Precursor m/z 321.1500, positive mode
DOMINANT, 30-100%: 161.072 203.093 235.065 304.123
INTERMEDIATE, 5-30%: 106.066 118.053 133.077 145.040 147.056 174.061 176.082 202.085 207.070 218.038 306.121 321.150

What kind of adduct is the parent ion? [M+H]+
MolecularFormula: C14H20N6OS
Annotated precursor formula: C14H21N6OS+
Assign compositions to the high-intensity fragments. 304.123 C14H18N5OS+; 176.082 C9H10N3O+; 161.072 C9H9N2O+
Write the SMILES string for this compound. CC(C)c1nsc(NCC2CCn3ncc(C(N)=O)c3C2)n1
Instrument: Bruker timsTOF Pro 2
CE: stepped 20/40/60 eV
Collision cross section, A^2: 172.0
